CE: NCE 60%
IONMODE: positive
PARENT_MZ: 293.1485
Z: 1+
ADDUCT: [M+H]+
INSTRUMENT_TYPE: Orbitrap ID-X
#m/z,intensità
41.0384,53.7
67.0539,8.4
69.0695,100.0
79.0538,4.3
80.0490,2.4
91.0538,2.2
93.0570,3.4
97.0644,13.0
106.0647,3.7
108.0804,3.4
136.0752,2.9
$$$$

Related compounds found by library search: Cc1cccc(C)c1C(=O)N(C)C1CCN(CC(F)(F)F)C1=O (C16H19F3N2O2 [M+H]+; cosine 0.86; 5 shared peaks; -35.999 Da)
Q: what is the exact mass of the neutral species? 292.1423
Top-ranked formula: C15H20N2O4
Proposed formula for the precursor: C15H21N2O4+
Annotated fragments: 108.0804 C7H10N+; 106.0647 C7H8N+; 97.0644 C6H9O+; 93.0570 C6H7N+; 79.0538 C6H7+; 69.0695 C5H9+; 67.0539 C5H7+; 41.0384 C3H5+
Assigned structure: CCC1(C(=O)N2CCC(c3cc(C(=O)O)on3)CC2)CC1
